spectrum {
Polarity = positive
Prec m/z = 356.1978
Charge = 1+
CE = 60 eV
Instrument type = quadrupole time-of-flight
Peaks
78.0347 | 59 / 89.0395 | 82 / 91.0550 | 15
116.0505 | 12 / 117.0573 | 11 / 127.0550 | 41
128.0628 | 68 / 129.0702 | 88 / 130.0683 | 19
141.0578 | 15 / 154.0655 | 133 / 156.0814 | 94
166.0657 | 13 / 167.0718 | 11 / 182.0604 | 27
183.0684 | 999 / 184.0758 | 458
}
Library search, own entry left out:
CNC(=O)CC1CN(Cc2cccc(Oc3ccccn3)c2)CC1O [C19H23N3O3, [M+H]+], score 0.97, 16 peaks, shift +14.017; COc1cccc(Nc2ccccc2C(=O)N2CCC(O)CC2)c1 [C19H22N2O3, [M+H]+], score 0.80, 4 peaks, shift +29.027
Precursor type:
[M+H]+
Formula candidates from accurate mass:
C20H25N3O3 (+2.6 ppm), C10H23F2N9O3 (+3.7 ppm), C17H29N3O3S (-6.9 ppm); 42 CHNOPSFCl formulas within 10 ppm
Provide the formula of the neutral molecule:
C20H25N3O3
Identify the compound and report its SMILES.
CN(C)C(=O)CC1CN(Cc2cccc(Oc3ccccn3)c2)CC1O
